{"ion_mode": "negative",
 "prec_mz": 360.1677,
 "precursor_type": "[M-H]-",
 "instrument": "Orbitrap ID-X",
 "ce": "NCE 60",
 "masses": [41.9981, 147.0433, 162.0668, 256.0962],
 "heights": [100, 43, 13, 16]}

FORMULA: C17H23N5O4
FRAGMENTS: 162.0668 C8H8N3O-; 147.0433 C7H5N3O-; 41.9981 CNO-
GROUPS: amide; carbamate; pyridine; piperidine; pyrazole
SMILES: CCOC(=O)NC1CCN(C(=O)c2cc(C)nc3c2c(=O)[nH]n3C)CC1
